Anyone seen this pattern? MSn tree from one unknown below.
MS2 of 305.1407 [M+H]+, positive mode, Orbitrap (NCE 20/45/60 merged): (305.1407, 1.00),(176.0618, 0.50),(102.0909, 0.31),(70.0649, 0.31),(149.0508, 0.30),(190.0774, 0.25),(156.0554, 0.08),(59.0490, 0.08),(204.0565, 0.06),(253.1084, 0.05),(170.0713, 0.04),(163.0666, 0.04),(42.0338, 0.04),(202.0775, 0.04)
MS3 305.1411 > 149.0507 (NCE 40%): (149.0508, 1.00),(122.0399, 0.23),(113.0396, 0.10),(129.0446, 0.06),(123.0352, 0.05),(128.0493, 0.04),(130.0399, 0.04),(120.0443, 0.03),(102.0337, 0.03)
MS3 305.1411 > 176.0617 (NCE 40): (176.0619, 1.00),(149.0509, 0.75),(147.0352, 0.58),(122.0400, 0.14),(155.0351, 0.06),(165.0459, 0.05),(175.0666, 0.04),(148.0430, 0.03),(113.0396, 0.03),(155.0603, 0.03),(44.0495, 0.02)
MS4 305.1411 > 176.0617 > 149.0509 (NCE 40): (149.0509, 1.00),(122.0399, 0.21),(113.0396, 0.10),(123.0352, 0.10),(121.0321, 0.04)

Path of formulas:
C15H18FN4O2+ -(C7H12N2O2)-> C8H6FN2+
C15H18FN4O2+ -(C6H11NO2)-> C9H7FN3+ -(CHN)-> C8H6FN2+
What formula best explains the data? C15H17FN4O2. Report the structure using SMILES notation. C1CN(CCOC)C(=O)CN1c1ncnc2cccc(F)c12.
